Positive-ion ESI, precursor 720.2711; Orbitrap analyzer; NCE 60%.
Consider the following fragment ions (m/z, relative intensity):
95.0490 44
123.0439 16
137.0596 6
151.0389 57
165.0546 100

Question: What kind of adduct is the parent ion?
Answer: [M+NH4]+
Question: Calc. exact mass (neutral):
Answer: 702.2371
Question: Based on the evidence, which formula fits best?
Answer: C31H42O18
Question: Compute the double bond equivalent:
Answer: 11
Question: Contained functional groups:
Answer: ester; phenol; alcohol; methoxy; glycoside; benzene ring
Question: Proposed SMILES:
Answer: CC=C1C(OC2OC(CO)C(O)C(O)C2O)OC=C(C(=O)OC)C1CC(=O)OCC1OC(OCCc2ccc(O)c(O)c2)C(O)C(O)C1O
Question: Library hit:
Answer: Neonuezhenide
Question: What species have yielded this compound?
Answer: Ligustrum lucidum, Ligustrum japonicum
